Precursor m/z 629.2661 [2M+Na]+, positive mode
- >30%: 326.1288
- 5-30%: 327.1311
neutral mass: 303.1383
formula: C16H18FN3O2
precursor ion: C32H36F2N6NaO4+
instrument: Bruker timsTOF Pro 2
collision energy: 20/40/60 eV combined
ccs: 234.7
